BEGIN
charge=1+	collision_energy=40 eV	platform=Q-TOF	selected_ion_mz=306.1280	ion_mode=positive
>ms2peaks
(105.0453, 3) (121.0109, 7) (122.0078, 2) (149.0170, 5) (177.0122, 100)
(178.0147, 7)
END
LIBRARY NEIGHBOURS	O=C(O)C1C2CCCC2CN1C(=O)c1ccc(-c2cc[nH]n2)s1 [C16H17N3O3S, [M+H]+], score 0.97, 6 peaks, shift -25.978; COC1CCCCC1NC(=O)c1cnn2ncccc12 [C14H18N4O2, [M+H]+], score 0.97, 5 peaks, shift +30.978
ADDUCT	[M+H]+
NEUTRAL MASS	305.1198
FORMULA	C15H19N3O2S
FRAGMENTS	177.0122 C8H5N2OS+; 149.0170 C7H5N2S+
GROUPS	amide; alcohol; pyrrolidine; thiophene; pyrazole
SMILES	CC(C)(O)C1CCCN1C(=O)c1ccc(-c2cc[nH]n2)s1
